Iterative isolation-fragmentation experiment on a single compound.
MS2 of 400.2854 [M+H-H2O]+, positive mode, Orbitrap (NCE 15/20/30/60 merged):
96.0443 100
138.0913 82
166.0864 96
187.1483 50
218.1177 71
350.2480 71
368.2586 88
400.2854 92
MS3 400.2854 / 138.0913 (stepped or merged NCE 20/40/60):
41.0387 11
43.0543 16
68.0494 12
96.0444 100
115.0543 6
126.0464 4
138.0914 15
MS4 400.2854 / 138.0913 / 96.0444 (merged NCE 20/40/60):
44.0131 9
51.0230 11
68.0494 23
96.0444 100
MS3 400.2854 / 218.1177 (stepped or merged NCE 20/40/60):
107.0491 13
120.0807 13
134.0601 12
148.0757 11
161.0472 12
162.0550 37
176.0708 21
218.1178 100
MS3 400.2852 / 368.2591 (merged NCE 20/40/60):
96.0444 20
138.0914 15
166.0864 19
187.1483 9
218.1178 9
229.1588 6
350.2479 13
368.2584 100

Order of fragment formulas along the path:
C25H38NO3+, minus C12H22O gives C13H16NO2+
C25H38NO3+, minus CH4O gives C24H34NO2+
1. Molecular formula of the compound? C25H39NO4
2. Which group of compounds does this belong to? Isoindolines
3. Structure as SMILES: COC1CC(=O)C23C(=O)NC(CC(C)C)C2C(C)C(C)=CC3C=C(C)CCCC1O
